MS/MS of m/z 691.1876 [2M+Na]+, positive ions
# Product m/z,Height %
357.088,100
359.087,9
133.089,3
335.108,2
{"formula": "C16H18N2O4S", "smiles": "COC(=O)c1cc(S(=O)(=O)N2c3ccccc3CC2C)cn1C", "instrument": "Bruker timsTOF Pro 2", "collision_energy": "stepped 20/40/60 eV", "ccs": "265.2"}
